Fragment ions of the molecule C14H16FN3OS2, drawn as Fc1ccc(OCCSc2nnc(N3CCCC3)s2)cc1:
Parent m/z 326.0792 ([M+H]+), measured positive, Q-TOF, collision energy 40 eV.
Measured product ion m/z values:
strong (>30%): 187.0242 188.0318 114.0378 129.0489
medium (5-30%): 97.0766 70.0656 [C4H8N+] 102.0378 214.0478 109.0454 [C7H6F+] 326.0810 [C14H17FN3OS2+] 101.0172 139.0562 [C8H8FO+] 111.0610 [C7H8F+] 91.0545 [C7H7+]
weak (<5%): 115.0362 95.0293 [C6H4F+]
CCS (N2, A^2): 167.9
